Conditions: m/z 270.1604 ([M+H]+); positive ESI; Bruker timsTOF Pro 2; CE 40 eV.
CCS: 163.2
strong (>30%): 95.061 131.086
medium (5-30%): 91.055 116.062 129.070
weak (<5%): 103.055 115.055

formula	C16H19N3O
smiles	Cn1ccc(CNC(=O)C2CCc3ccccc3C2)n1
name	N-[(1-methyl-1H-pyrazol-3-yl)methyl]-1,2,3,4-tetrahydronaphthalene-2-carboxamide
